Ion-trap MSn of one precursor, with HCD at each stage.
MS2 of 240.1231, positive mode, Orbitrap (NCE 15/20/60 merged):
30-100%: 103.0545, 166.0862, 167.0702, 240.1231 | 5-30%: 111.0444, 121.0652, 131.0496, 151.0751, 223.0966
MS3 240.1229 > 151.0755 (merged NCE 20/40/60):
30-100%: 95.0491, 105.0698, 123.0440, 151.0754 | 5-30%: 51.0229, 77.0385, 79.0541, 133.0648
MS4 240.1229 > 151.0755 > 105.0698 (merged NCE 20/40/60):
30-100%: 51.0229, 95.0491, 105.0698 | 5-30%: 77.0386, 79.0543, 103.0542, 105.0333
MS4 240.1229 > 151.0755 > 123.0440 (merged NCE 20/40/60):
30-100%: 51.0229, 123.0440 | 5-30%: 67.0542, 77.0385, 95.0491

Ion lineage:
C12H18NO4+ -(C3H7NO2)-> C9H11O2+ -(CH2O2)-> C8H9+
C12H18NO4+ -(C3H7NO2)-> C9H11O2+ -(C2H4)-> C7H7O2+
Question: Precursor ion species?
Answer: [M+H]+
Question: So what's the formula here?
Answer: C12H17NO4
Question: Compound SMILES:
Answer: CCOC(=O)C(C)(N)Cc1ccc(O)c(O)c1
Question: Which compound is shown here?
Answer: Methyldopate
